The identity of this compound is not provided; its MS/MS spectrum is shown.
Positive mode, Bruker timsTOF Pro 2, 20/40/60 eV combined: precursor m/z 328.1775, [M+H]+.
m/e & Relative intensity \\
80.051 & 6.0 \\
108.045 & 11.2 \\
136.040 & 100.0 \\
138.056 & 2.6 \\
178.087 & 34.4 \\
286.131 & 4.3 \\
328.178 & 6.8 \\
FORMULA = C17H21N5O2
SMILES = CCCOc1nc(C)ccc1C(=O)Nc1nn(C(C)C)cc1C#N
